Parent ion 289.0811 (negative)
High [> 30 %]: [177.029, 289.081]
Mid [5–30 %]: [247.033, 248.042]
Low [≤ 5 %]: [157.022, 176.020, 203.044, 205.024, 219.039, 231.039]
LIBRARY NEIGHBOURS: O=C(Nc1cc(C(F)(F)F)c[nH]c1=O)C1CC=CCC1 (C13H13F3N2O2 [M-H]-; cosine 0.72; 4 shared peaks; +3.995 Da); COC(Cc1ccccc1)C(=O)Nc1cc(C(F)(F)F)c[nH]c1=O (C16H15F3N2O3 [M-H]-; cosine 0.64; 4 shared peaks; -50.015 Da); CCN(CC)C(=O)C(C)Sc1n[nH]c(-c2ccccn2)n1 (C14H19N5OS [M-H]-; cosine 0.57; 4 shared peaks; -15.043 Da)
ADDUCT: [M-H]-
FORMULA: C12H13F3N2O3
SMILES: C=CCOC(C)C(=O)Nc1cc(C(F)(F)F)c[nH]c1=O
INSTRUMENT: Bruker timsTOF Pro 2
COLLISION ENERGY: 20 eV
CCS: 171.7
